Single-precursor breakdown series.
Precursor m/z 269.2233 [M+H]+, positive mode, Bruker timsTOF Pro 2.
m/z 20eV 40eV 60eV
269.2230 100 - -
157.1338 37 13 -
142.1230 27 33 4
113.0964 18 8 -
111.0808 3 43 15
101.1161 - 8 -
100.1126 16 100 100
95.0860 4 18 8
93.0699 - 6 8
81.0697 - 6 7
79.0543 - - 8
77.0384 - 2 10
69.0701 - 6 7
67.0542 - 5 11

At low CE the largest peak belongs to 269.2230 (C15H29N2O2+); by high CE, 100.1126 (C6H14N+) is largest.
Fragments: 157.1338 C8H17N2O+; 142.1230 C8H16NO+; 113.0964 C7H13O+; 111.0808 C7H11O+; 100.1126 C6H14N+; 95.0860 C7H11+; 77.0384 C6H5+; 67.0542 C5H7+
Formula: C15H28N2O2
Smiles: N1(C(=O)CNC(C)C2CCOCC2)CCC(C)CC1
Name: 1-(4-methylpiperidin-1-yl)-2-{[1-(oxan-4-yl)ethyl]amino}ethan-1-one
